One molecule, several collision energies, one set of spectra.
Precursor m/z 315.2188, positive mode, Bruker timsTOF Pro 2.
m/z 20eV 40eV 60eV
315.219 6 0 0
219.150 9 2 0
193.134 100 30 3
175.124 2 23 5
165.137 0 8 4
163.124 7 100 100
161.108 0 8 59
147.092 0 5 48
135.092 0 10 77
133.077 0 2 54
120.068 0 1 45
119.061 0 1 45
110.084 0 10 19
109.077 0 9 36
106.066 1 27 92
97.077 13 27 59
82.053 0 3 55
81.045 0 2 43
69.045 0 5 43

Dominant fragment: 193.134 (C11H17N2O+) at low energy, 163.124 (C10H15N2+) at high energy.
Adduct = [M+H]+
Formula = C18H26N4O
Smiles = CCn1ccnc1C(NCc1cnccc1C)C1CCOCC1
Name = [(1-ethyl-1H-imidazol-2-yl)(oxan-4-yl)methyl][(4-methylpyridin-3-yl)methyl]amine
